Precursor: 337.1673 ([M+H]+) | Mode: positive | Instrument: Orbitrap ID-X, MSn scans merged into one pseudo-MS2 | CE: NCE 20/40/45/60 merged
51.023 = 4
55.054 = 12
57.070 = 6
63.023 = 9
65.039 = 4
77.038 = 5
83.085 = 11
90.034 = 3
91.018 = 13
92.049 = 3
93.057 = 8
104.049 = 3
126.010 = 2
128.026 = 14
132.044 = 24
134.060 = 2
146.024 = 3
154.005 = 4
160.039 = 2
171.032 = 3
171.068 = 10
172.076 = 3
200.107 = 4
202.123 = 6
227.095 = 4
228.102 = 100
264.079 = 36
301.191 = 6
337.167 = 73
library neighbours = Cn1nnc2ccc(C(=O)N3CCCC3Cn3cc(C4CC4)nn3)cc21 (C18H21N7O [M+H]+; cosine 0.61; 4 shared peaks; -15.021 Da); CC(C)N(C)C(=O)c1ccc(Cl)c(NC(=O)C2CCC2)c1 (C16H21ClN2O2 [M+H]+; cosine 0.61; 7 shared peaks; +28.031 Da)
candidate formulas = C13H26Cl2N6 (+1.3 ppm), C9H21FN10OS (-1.3 ppm), C18H25ClN2O2 (-1.3 ppm), C19H20N4O2 (+4.2 ppm); 22 CHNOPSFCl formulas within 5 ppm
formula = C18H25ClN2O2
fragments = 264.079 C14H15ClNO2+, 228.102 C14H14NO2+, 132.044 C8H6NO+
name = 4-chloro-3-[(cyclopentylacetyl)amino]-N-isobutylbenzamide
smiles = CC(C)CNC(=O)c1ccc(Cl)c(NC(=O)CC2CCCC2)c1
